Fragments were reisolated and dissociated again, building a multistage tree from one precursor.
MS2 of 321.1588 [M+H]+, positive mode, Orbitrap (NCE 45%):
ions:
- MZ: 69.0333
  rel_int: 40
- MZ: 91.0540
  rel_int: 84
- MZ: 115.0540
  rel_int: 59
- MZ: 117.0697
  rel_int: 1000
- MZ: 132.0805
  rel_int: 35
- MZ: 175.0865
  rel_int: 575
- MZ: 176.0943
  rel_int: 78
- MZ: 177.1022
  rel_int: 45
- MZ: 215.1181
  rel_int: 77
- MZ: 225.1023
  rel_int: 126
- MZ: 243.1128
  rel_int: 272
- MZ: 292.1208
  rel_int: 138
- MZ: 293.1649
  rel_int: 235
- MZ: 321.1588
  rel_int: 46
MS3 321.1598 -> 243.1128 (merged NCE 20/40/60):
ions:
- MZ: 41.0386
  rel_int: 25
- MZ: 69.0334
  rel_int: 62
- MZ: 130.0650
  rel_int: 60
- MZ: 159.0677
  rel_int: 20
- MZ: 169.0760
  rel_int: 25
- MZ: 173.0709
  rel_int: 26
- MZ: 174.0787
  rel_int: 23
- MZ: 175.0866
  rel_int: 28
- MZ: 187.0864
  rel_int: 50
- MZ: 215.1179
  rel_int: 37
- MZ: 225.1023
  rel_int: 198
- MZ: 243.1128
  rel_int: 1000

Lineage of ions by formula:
C20H21N2O2+ -(C6H6)-> C14H15N2O2+
Formula: C20H20N2O2
Smiles: O=C1CCCN1c1ccc(NC(=O)C2(c3ccccc3)CC2)cc1
